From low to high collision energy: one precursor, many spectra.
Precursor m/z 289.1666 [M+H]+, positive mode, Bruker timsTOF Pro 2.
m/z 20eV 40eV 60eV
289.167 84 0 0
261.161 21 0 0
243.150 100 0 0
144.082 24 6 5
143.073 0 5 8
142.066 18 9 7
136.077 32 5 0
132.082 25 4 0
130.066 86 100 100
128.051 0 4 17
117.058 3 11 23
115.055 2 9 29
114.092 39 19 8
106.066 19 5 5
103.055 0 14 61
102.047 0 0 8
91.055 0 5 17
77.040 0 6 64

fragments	114.092 C6H12NO+, 91.055 C7H7+, 77.040 C6H5+
formula	C15H20N4O2
smiles	CC1COCCN1Cc1cn(-c2ccccc2CO)nn1
